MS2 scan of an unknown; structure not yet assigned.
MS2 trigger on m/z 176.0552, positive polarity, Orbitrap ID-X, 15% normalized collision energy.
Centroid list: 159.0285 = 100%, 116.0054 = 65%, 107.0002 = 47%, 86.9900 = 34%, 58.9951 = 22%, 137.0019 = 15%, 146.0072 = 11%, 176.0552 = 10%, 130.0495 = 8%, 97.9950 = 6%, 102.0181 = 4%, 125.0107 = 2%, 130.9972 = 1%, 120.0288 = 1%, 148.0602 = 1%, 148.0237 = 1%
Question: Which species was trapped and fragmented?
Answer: [M+H-H2O]+
Question: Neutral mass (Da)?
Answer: 193.0580
Question: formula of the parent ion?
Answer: C5H11BNO3S+
Question: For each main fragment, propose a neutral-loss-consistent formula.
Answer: 159.0285 C5H8BO3S+, 130.0495 C4H9BNOS+, 86.9900 C3H3OS+, 58.9951 C2H3S+
Question: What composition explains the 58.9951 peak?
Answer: C2H3S+
Question: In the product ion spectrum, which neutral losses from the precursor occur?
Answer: H3N (ammonia) to 159.0285, CH2O2 (formic acid (or H2O + CO)) to 130.0495
Question: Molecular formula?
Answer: C5H12BNO4S
Question: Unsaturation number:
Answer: 1
Question: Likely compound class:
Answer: Carboxylic acids and derivatives / Amino acids, peptides, and analogues
Question: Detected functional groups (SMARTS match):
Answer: carboxylic acid; primary amine; thioether
Question: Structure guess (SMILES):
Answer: NC(CSCCB(O)O)C(=O)O
Question: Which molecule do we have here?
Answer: S-(2-boronoethyl)-L-cysteine
